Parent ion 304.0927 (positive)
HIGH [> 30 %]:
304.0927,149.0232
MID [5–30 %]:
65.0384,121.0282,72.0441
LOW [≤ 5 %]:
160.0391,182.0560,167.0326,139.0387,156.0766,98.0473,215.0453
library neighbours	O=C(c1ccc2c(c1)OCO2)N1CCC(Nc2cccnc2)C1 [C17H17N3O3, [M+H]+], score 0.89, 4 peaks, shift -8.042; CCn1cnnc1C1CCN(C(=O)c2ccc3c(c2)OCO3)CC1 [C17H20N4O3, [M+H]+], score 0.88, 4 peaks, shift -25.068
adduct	[M+H]+
neutral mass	303.0855
candidate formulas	C14H13N3O5 (-0.3 ppm), C11H17ClF3NO3 (+1.7 ppm), C17H18ClNS (+1.9 ppm), C15H9N7O (-4.7 ppm); 22 CHNOPSFCl formulas within 5 ppm
formula	C14H13N3O5
fragments	149.0232 C8H5O3+; 121.0282 C7H5O2+; 65.0384 C5H5+
rdbe	10
smiles	n1cc(NC(=O)c2ccc3c(c2)OCO3)c(OC)nc1OC
instrument	Orbitrap ID-X, MSn scans merged into one pseudo-MS2
collision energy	stepped or merged NCE 15/20/40/45/60
